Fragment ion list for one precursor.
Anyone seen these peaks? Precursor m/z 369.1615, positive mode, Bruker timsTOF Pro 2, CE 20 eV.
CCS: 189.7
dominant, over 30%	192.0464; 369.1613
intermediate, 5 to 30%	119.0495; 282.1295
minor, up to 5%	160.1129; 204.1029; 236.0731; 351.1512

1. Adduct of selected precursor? [M+H]+
2. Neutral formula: C21H21FN2O3
3. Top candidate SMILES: C1COC(c2ccccc2C)CN1C(=O)c1cc2c(cc1F)NC(=O)CC2
4. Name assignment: 7-fluoro-6-[2-(2-methylphenyl)morpholine-4-carbonyl]-1,2,3,4-tetrahydroquinolin-2-one
